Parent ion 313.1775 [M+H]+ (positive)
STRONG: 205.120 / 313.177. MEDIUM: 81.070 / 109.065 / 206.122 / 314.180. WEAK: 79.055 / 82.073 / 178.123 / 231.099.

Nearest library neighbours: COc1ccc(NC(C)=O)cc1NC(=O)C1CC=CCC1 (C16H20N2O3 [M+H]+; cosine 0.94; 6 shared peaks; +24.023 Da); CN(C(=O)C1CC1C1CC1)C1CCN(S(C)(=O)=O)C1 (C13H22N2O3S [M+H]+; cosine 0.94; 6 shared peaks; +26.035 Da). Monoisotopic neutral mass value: 312.1699. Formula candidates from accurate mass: C18H23F3O (+0.4 ppm), C16H20N6O (+1.2 ppm), C15H30ClFOS (+3.9 ppm); 30 CHNOPSFCl formulas within 10 ppm. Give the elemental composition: C16H20N6O. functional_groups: amide, piperazine. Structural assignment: O=C(C1CC1C1CC1)N1CCN(c2cncc3ncnn23)CC1. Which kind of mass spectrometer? Bruker timsTOF Pro 2. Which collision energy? 20 eV. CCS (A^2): 176.3.
